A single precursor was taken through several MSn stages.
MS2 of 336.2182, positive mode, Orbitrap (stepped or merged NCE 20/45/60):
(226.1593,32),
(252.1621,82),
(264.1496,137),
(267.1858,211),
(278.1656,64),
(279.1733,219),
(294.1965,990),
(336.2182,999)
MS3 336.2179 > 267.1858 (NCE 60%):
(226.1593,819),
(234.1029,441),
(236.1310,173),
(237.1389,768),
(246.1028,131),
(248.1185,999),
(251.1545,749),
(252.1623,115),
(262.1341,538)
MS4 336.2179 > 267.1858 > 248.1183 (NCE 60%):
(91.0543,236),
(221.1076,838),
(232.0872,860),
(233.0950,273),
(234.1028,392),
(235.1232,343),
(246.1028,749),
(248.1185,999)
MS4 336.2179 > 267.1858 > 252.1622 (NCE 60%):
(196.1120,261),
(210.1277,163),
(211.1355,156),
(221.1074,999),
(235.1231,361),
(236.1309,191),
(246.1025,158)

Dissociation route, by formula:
C20H26N5+ -(C2H3N3)-> C18H23N2+ -(CH3)-> C17H20N2+
What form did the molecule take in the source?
[M+H]+
What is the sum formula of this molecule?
C20H25N5
Molecular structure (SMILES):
CC(C)(C)c1ccnc(-c2cc(C(C)(C)C)cc(C(N)=NC#N)n2)c1
